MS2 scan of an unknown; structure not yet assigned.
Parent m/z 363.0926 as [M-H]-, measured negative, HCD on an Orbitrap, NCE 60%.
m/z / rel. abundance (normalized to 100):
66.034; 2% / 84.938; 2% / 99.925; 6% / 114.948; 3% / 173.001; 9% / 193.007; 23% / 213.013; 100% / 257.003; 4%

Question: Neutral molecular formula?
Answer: C16H14F6N2O
Question: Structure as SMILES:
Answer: O=C(NCCCn1cccc1)c1cc(C(F)(F)F)cc(C(F)(F)F)c1
